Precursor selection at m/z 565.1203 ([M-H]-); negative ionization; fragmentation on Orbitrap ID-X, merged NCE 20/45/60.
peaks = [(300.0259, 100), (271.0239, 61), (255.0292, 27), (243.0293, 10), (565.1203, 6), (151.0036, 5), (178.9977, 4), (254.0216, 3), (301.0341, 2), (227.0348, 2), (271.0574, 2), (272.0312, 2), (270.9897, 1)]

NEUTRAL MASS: 566.1272
DIAGNOSTIC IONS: 151.0036 = flavonoid A-ring RDA ion (1,3A-)
FORMULA: C25H26O15
CLASS: Flavonoid glycosides
SMILES: O=c1c(OC2OC(CO)C(O)C2OC2OCC(O)C(O)C2O)c(-c2ccc(O)c(O)c2)oc2cc(O)cc(O)c12
NAME: Quercetin 3-xylosyl-(1->2)-alpha-L-arabinofuranoside
REPORTED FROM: Persoonia gunnii, Cenarrhenes nitida, Bellendena montana, Andromeda polifolia
